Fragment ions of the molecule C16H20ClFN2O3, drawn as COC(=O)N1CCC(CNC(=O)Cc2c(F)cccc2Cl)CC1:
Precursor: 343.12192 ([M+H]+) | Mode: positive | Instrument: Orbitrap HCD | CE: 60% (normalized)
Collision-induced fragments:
peak_mz,Relative intensity,Annotation
143.00568,1.00,C7H5ClF+
156.10175,0.20,C8H14NO2+
98.09608,0.13,C6H12N+
141.10205,0.10,C7H13N2O+
81.06951,0.08,C6H9+
82.06479,0.06,C5H8N+
124.07545,0.04,C7H10NO+
96.08047,0.03,C6H10N+
79.05389,0.03,C6H7+
188.02737,0.03,C8H8ClFNO+
102.05464,0.03,C4H8NO2+
70.06477,0.02,C4H8N+
95.04878,0.02,C6H7O+
